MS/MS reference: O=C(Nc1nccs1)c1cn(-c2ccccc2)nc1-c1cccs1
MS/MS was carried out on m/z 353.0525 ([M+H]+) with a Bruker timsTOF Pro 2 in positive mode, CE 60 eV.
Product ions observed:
- over 30%: 77.039 [C6H5+]	104.050	122.006	197.042
- 5 to 30%: 89.039	116.050	150.001	165.070	192.069	193.075	224.041 [C13H8N2S+]	253.043 [C14H9N2OS+]
CCS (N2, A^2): 180.2
